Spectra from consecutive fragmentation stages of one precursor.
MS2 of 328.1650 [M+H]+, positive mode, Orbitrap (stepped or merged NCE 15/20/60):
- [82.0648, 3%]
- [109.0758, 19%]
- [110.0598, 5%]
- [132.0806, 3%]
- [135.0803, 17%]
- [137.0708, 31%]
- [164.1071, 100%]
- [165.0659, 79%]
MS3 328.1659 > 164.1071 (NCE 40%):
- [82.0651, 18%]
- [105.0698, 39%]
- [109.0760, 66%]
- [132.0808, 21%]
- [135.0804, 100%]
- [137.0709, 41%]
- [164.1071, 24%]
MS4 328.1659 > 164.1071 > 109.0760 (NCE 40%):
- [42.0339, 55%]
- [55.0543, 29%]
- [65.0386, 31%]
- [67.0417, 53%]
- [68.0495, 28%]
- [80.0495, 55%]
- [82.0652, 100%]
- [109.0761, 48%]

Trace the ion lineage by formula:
C18H22N3O3+ -(C8H8N2O2)-> C10H14NO+
{"formula": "C18H21N3O3", "smiles": "c12cccc(OC)c1CCN(C(=O)Nc1c(C)ccn(C)c1=O)C2"}
